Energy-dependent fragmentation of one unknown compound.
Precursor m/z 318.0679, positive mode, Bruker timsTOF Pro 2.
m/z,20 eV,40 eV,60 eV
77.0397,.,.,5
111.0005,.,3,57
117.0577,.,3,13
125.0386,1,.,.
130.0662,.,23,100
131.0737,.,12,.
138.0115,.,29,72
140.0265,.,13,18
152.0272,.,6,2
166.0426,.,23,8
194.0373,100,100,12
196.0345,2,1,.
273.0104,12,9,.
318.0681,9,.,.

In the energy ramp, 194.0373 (C10H9ClNO+) starts as the base peak and 130.0662 (C9H8N+) ends as it.
{"adduct": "[M+H]+", "formula": "C12H16ClN3O3S", "smiles": "CN(C)S(=O)(=O)NC1CC(=O)N(c2ccccc2Cl)C1"}
